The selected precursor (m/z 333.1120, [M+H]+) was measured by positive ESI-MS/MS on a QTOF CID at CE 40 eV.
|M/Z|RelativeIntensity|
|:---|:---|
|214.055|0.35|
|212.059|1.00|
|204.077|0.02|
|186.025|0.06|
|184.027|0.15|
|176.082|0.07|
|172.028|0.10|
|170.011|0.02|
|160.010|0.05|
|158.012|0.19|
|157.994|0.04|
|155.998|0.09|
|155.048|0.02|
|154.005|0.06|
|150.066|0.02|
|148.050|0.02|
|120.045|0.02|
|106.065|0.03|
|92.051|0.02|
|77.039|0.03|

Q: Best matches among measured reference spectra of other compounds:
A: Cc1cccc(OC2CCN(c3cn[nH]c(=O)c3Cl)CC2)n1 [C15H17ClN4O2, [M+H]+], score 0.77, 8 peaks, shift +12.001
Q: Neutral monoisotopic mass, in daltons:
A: 332.1040
Q: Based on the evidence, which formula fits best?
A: C16H17ClN4O2
Q: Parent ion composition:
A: C16H18ClN4O2+
Q: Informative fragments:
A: 77.039 = phenyl
Q: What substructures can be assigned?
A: amide; benzene ring; piperidine; aryl chloride
Q: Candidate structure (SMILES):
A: O=C(Nc1ccccc1)C1CCN(c2cn[nH]c(=O)c2Cl)CC1
